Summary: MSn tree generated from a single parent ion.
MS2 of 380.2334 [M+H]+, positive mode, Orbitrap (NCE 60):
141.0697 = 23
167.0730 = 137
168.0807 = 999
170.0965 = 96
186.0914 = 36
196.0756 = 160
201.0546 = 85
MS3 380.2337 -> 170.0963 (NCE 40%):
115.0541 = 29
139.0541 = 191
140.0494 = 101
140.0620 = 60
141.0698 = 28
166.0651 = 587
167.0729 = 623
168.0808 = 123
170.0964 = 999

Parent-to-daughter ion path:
C23H30N3O2+ -(C11H18N2O2)-> C12H12N+
1. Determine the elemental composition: C23H29N3O2
2. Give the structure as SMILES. c12ccccc1nc1c(c2C(=O)N2CCCC(CNC(=O)C(C)C)C2)CCC1
